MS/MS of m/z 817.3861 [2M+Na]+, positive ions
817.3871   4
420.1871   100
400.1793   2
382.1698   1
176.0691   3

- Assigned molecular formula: C20H26F3N3O2
- What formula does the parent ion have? C40H52F6N6NaO4+
- MS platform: Bruker timsTOF Pro 2
- Energy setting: 20/40/60 eV combined
- Collision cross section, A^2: 275.0
